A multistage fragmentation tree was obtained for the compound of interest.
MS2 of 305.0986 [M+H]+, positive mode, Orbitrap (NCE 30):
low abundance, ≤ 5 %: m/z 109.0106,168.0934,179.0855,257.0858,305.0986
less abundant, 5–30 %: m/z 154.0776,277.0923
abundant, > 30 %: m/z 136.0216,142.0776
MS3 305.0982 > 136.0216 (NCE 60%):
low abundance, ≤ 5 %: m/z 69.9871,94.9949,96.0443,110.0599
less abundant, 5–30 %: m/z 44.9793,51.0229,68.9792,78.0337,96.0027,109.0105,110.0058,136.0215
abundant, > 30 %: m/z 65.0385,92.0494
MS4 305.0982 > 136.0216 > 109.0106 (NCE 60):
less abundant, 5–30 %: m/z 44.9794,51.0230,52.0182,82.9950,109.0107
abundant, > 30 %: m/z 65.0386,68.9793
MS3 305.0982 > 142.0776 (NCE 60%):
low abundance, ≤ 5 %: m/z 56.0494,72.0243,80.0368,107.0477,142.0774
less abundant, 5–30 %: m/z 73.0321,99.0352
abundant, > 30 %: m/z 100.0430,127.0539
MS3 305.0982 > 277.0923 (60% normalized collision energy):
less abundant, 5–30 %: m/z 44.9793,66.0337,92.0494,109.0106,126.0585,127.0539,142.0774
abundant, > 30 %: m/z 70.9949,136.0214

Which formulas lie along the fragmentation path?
C13H14FN6S+ -(C7H5N3S)-> C6H9FN3+
C13H14FN6S+ -(N2)-> C13H14FN4S+
Formula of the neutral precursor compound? C13H13FN6S. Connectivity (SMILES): CCc1ncnc(NCc2cn(-c3cccs3)nn2)c1F.
